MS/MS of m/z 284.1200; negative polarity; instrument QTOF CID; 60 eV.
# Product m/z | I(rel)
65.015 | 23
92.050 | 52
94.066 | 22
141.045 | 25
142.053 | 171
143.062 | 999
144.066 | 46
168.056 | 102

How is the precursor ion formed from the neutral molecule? [M-H]-
So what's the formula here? C16H16FN3O
Q: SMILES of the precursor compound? O=C(c1c[nH]c(-c2ccccc2)n1)N1CC2C(CF)C2C1
So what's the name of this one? (1R,5S,6R)-6-(fluoromethyl)-3-(2-phenyl-1H-imidazole-4-carbonyl)-3-azabicyclo[3.1.0]hexane
